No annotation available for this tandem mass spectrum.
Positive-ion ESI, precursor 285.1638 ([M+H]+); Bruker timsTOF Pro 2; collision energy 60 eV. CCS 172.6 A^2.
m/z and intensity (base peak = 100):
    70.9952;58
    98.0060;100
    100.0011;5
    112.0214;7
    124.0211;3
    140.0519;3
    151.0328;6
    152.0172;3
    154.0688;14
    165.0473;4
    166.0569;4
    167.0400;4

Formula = C14H24N2O2S
Smiles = CCC(COC)NC(=O)Cc1csc(C(C)(C)C)n1
